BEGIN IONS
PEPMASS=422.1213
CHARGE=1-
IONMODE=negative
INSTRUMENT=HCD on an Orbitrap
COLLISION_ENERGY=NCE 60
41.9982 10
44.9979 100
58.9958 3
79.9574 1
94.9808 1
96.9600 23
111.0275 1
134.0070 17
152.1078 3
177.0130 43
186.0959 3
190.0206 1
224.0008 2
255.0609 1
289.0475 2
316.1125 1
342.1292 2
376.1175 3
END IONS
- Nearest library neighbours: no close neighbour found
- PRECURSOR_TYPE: [M+HCOO]-
- Possible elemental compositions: C18H23N3O2S2 (-0.2 ppm), C11H21F2N3O9 (-3.9 ppm), C14H24Cl2F3N3O (-4.7 ppm), C23H20FNOS (-4.9 ppm); 56 CHNOPSFCl formulas within 5 ppm
- Top-ranked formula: C18H23N3O2S2
- SMILES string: O=C(NCC1(N2CCOCC2)CCSCC1)c1ccc2ncsc2c1
